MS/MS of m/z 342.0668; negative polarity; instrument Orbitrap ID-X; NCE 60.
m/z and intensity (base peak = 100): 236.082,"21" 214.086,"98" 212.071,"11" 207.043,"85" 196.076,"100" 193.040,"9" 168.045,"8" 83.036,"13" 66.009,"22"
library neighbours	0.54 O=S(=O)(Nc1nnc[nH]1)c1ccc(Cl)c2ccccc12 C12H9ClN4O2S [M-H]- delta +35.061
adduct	[M-H]-
formula	C15H13N5O3S
fragments	196.076 C13H10NO-; 83.036 C2H3N4-; 66.009 C2N3-
smiles	c1ccc2c(S(=O)(=O)Nc3ncn[nH]3)ccc3c2c1C(=O)N3CC
